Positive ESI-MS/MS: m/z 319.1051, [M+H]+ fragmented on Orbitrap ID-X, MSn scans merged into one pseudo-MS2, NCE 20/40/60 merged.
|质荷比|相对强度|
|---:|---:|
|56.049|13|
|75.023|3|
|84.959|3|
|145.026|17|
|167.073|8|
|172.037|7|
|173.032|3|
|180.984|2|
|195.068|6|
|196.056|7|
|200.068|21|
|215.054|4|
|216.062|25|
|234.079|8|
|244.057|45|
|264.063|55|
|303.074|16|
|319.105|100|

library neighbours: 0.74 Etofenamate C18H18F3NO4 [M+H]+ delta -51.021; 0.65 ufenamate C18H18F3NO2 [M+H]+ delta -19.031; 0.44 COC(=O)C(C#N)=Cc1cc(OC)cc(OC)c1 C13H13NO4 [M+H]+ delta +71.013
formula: C17H13F3N2O
fragments: 303.074 C16H10F3N2O+, 234.079 C15H10N2O+, 145.026 C7H4F3+
groups: benzene ring, pyrimidine, trifluoromethyl
smiles: CCc1nc(=O)c2ccccc2n1-c1cccc(C(F)(F)F)c1
